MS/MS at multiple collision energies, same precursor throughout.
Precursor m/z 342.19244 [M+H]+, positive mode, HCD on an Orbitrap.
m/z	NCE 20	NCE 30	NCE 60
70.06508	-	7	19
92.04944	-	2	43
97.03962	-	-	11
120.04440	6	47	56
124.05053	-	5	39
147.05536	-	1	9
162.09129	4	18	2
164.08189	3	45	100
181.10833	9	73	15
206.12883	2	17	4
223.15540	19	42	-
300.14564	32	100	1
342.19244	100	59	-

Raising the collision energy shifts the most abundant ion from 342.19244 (C18H24N5O2+) to 164.08189 (C8H10N3O+).
Question: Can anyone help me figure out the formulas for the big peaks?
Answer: 300.14564 C15H18N5O2+, 223.15540 C11H19N4O+, 206.12883 C11H16N3O+, 181.10833 C8H13N4O+, 164.08189 C8H10N3O+, 162.09129 C10H12NO+, 124.05053 C5H6N3O+, 120.04440 C7H6NO+
Question: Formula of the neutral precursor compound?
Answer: C18H23N5O2
Question: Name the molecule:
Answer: N-[1-(3-PROPOXYPYRAZIN-2-YL)PYRROLIDIN-3-YL]-2-(PYRIDIN-3-YL)ACETAMIDE
Question: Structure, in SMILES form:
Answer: c1(OCCC)nccnc1N1CCC(NC(=O)Cc2cccnc2)C1
